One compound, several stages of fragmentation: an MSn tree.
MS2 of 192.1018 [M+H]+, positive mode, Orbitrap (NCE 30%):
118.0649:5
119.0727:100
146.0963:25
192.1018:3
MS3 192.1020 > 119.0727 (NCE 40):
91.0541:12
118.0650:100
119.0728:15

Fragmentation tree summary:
C11H14NO2+ -(C3H5O2)-> C8H9N+
{"formula": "C11H13NO2", "smiles": "CC(C(=O)O)N1CCc2ccccc21"}
